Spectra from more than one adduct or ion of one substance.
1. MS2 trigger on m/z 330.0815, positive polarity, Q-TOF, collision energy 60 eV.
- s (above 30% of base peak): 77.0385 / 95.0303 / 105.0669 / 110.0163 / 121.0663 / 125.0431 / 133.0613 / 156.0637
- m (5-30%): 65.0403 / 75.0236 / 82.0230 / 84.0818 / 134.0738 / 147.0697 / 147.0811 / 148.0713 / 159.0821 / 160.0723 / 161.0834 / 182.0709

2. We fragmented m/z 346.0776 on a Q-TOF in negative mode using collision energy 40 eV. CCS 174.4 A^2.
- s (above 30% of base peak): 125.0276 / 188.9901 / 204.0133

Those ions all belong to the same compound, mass 347.0848 from 330.0815 as [M+H-H2O]+, 347.0849 from 346.0776 as [M-H]-.
Which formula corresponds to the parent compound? C14H18FNO6S
Note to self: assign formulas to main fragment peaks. from the [M-H]- precursor, 204.0133 C7H7FNO3S-; 188.9901 C6H4FNO3S-
Can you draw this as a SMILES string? COc1ccc(S(=O)(=O)NCC2(C(=O)O)CCOCC2)cc1F
Which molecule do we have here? 4-[(3-fluoro-4-methoxybenzenesulfonamido)methyl]oxane-4-carboxylic acid
